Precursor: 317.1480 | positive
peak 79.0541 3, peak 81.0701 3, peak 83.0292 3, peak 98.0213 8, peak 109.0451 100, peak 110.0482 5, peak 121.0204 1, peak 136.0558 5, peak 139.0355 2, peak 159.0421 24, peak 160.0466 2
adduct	[M+H]+
neutral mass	316.1399
candidate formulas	C12H20F4N2O3 (-0.9 ppm), C10H25FN4O2S2 (+1.4 ppm), C15H19F3N2O2 (+2.7 ppm), C13H16N8O2 (+3.5 ppm), C14H21FN2O5 (-8.6 ppm); 42 CHNOPSFCl formulas within 10 ppm
formula	C15H19F3N2O2
smiles	c1cccc(C(NC(=O)NC2(C)CCOCC2)C(F)(F)F)c1
name	3-(4-methyloxan-4-yl)-1-(2,2,2-trifluoro-1-phenylethyl)urea
instrument	Bruker timsTOF Pro 2
collision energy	60 eV
